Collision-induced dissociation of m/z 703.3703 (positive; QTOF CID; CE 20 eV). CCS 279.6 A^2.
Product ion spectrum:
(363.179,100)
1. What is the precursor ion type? [2M+Na]+
2. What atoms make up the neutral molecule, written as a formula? C19H24N4O2
